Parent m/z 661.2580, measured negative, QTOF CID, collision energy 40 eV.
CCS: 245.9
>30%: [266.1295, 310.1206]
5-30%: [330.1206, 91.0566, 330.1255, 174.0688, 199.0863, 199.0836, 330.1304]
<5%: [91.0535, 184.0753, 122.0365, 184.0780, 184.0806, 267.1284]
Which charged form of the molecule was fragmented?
[2M-H]-
What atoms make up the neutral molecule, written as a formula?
C17H18FN3O3
Can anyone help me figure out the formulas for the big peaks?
330.1255 C17H17FN3O3-, 266.1295 C16H16N3O-, 122.0365 C5H4N3O-, 91.0535 C7H7-
Suggested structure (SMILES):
N1(C(=O)c2c(C(=O)O)cnn2C)CC(F)C(Cc2ccccc2)C1
